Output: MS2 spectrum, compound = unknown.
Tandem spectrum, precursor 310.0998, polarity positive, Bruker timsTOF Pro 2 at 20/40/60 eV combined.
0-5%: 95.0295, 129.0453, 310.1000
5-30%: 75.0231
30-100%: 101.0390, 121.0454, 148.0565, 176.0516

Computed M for [M+H]+: 310.0998 - 1.0073 = 309.0925
10 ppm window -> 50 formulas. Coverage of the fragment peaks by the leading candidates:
C14H13F2N3O3 +0.1 ppm, 100%
C17H12FN3O2 +3.8 ppm, 100%
C12H10F3N7 -7.9 ppm, 100%
C17H12FN3O2 and C12H10F3N7 explain the fragments about equally well. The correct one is C17H12FN3O2 (+3.8 ppm, RDBE 13).
With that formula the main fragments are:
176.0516 C10H7FNO+, loss of C7H6N2O
148.0565 C9H7FN+, loss of C8H6N2O2
129.0453 C8H5N2+, loss of C9H8FNO2
75.0231 C6H3+, loss of C11H10FN3O2
Substructure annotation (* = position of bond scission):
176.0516 *Cc1coc(-c2cccc(F)c2)n1
75.0231 *c1cccc(*)c1
The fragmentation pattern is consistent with Cc1ccn(Cc2coc(-c3cccc(F)c3)n2)c(=O)c1C#N, formula C17H12FN3O2.
